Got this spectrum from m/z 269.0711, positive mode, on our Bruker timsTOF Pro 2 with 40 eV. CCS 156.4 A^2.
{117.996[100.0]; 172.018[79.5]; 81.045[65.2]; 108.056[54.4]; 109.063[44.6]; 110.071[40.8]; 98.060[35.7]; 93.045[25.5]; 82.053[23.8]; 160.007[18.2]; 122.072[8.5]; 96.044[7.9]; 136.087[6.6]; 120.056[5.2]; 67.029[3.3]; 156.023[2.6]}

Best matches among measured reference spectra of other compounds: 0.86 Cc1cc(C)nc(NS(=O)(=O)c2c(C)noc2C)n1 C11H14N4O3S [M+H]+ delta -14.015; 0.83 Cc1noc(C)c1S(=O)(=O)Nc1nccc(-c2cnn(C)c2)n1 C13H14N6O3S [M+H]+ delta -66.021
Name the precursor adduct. [M+H]+
Formula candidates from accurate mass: C12H13ClF4 (-1.4 ppm), C10H12N4O3S (+3.0 ppm), C8H14F5O2P (-5.0 ppm), C9H14ClF5O (-5.6 ppm); 35 CHNOPSFCl formulas within 10 ppm
Top-ranked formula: C10H12N4O3S
Assign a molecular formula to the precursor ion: C10H13N4O3S+
Identify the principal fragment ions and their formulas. 172.018 C5H6N3O2S+, 117.996 C3H4NO2S+, 81.045 C4H5N2+
Structure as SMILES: Cc1ccnc(NS(=O)(=O)c2c(C)noc2C)n1
